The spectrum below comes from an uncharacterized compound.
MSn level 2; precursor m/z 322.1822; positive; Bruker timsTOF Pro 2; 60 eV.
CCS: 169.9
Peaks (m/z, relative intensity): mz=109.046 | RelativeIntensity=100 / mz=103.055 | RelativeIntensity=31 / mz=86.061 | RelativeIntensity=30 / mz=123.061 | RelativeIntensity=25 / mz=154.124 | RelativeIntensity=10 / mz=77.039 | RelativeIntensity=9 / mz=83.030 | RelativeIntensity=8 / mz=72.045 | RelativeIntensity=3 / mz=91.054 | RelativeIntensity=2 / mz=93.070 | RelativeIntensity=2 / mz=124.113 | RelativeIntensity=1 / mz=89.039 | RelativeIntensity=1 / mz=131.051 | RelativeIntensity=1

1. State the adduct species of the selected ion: [M+H]+
2. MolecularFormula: C18H24FNO3
3. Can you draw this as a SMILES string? O=C(CCc1ccc(F)cc1)N1CCOCC1C1CCCC1O
